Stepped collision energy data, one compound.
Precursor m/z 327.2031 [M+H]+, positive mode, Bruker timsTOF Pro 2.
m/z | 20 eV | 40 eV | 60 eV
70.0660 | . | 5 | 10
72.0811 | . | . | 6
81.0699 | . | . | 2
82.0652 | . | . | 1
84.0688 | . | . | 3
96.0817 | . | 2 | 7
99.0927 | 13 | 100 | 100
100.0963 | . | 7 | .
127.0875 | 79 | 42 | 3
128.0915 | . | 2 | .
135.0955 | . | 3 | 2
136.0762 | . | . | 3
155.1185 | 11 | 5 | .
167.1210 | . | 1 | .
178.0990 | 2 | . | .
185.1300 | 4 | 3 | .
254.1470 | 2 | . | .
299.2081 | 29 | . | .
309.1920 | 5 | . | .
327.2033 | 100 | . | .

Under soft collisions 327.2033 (C15H27N4O4+) leads; under hard collisions 99.0927 (C5H11N2+) leads.
Q: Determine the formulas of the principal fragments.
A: 299.2081 C14H27N4O3+; 155.1185 C8H15N2O+; 127.0875 C6H11N2O+; 99.0927 C5H11N2+
Q: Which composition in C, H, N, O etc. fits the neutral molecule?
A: C15H26N4O4
Q: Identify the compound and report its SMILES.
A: CNC(=O)CC1(O)CCCN(C(=O)CN2CCN(C)C(=O)C2)C1
